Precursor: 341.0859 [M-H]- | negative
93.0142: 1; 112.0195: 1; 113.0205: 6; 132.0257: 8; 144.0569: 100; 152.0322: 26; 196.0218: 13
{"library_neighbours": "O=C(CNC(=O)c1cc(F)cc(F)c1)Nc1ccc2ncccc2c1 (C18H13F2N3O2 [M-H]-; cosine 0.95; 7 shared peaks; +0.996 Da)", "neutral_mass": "342.0928", "formula": "C17H12F2N4O2", "fragments": "196.0218 C9H4F2NO2-; 152.0322 C8H4F2N-; 144.0569 C8H6N3-; 132.0257 C8H3FN-; 113.0205 C6H3F2-", "smiles": "O=C(CNC(=O)c1cc(F)cc(F)c1)Nc1ccc2nccnc2c1", "instrument": "Bruker timsTOF Pro 2", "collision_energy": "40 eV", "ccs": "179.7"}
